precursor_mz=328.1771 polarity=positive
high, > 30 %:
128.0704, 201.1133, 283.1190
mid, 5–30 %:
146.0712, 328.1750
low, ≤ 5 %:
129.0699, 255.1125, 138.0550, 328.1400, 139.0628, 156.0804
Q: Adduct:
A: [M+H]+
Q: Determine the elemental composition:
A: C17H21N5O2
Q: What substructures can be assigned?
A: amide; benzene ring
Q: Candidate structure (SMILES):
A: CCNC(=O)CCC(=O)N1CC(n2cc(-c3ccccc3)nn2)C1
Q: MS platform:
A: Orbitrap ID-X
Q: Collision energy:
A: NCE 15
